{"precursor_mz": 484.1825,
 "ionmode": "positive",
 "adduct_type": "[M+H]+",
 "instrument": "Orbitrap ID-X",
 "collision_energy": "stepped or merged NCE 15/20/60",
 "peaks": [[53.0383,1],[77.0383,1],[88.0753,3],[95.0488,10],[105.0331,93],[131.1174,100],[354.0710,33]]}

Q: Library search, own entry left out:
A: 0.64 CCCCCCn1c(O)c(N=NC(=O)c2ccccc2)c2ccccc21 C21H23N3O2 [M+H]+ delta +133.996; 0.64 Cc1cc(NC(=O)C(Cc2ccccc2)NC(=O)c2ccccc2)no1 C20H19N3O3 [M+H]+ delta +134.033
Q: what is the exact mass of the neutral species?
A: 483.1747
Q: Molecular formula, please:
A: C26H30ClN3O2S
Q: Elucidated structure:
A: CCc1cc(C(c2ccc(Cl)cc2)N2CCN(CCO)CC2)c(NC(=O)c2ccccc2)s1
